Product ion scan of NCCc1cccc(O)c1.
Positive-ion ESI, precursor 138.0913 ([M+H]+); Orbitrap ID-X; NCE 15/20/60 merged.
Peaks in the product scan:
138.0914 | 9 = C8H12NO+,
121.0647 | 100 = C8H9O+,
103.0541 | 15 = C8H7+,
95.0490 | 34 = C6H7O+,
93.0697 | 6 = C7H9+,
91.0541 | 16 = C7H7+,
77.0384 | 15 = C6H5+,
65.0385 | 2 = C5H5+,
53.0385 | 3,
51.0229 | 3
